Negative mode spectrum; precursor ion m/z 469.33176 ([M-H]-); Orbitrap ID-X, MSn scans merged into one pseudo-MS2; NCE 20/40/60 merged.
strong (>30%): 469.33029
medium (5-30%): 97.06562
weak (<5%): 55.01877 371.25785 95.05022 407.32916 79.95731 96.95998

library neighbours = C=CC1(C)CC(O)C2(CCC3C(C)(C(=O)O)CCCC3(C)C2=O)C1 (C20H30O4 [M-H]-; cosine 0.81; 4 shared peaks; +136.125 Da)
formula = C30H46O4
fragments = 371.25785 C24H35O3-; 97.06562 C6H9O-; 55.01877 C3H3O-
class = Lipids and lipid-like molecules > Prenol lipids > Triterpenoids
smiles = CC(=CCCC(CO)C1CCC2(C)C3=C(CCC12C)C1(C)CCC(=O)C(C)(C)C1CC3)C(=O)O
